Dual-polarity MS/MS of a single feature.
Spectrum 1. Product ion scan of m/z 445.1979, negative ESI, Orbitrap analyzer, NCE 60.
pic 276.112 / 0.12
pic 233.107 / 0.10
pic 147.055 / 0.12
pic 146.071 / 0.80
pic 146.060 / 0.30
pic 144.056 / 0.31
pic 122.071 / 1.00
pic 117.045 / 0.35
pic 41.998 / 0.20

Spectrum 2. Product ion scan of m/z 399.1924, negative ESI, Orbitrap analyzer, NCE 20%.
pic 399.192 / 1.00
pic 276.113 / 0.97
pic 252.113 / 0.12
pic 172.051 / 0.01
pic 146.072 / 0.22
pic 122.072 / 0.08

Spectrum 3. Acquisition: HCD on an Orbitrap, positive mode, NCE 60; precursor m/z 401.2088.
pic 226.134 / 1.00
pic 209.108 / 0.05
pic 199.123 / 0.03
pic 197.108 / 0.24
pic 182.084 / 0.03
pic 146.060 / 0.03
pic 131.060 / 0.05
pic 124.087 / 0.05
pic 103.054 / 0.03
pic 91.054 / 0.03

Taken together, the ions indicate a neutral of 400.1997 from 445.1979 as [M+HCOO]-, 400.1997 from 399.1924 as [M-H]-, 400.2015 from 401.2088 as [M+H]+.
Formula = C23H24N6O
Fragments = from the [M+H]+ precursor, 226.134 C14H16N3+; 209.108 C14H13N2+; 197.108 C13H13N2+; 131.060 C8H7N2+; 124.087 C6H10N3+
Smiles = Cc1cc(C)nc(NC(Cc2ccccc2)C(=O)NCc2nc3ccccc3[nH]2)n1
